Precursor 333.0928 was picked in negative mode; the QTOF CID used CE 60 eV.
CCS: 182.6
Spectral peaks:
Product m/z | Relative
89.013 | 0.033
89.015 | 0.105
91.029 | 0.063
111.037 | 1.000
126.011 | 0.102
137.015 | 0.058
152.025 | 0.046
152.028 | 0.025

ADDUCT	[M-H]-
FORMULA	C16H16ClFN4O
SMILES	O=C(Nc1ccncc1F)N1CCN(c2cccc(Cl)c2)CC1
